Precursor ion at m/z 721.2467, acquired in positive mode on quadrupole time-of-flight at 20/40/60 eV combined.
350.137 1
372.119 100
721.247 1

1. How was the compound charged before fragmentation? [2M+Na]+
2. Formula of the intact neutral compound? C17H15N7O2
3. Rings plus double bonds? 14
